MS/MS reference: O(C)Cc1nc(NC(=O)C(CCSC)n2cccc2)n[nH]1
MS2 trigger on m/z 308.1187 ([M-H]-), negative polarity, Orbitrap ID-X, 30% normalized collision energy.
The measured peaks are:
{"data": {"260.1153": [100, "C12H14N5O2-"],"308.1188": [25, "C13H18N5O2S-"],"153.0418": [20, "C5H5N4O2-"],"127.0625": [13, "C4H7N4O-"],"46.9958": [6, "CH3S-"],"163.0624": [5, "C7H7N4O-"]}}
